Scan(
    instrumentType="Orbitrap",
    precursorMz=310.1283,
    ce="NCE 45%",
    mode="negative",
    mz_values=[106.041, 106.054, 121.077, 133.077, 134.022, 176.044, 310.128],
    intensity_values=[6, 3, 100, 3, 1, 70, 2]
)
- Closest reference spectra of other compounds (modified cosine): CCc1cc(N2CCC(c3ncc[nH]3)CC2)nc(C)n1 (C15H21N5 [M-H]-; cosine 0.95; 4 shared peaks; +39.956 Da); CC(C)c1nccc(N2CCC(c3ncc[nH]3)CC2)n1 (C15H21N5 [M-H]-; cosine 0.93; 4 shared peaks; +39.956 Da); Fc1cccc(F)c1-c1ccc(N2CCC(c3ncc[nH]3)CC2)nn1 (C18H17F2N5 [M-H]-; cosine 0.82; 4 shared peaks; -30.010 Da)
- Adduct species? [M-H]-
- Formula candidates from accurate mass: C14H16F3N5 (-0.7 ppm), C15H21NO6 (-4.2 ppm), C11H17N7O4 (+4.4 ppm); 12 CHNOPSFCl formulas within 5 ppm
- Composition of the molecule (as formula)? C14H16F3N5
- Determine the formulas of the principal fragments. 176.044 C6H5F3N3-, 121.077 C7H9N2-, 106.041 C5H4N3-
- Groups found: piperidine; imidazole; pyrimidine; trifluoromethyl
- Candidate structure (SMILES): Cc1cc(C(F)(F)F)nc(N2CCC(c3ncc[nH]3)CC2)n1
